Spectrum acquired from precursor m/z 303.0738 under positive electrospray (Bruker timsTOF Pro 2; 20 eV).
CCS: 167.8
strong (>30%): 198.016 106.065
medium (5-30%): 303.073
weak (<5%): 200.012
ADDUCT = [M+H]+
NEUTRAL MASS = 302.0660
CANDIDATE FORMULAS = C14H14N4S2 (+1.8 ppm), C13H10F4N2O2 (-4.4 ppm), C8H8F2N8O3 (-7.3 ppm), C11H20Cl2O5 (-7.5 ppm); 64 CHNOPSFCl formulas within 10 ppm
FORMULA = C14H14N4S2
SMILES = Cn1c(SCCc2ccccn2)nnc1-c1cccs1
NAME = 2-(2-{[4-methyl-5-(thiophen-2-yl)-4H-1,2,4-triazol-3-yl]sulfanyl}ethyl)pyridine
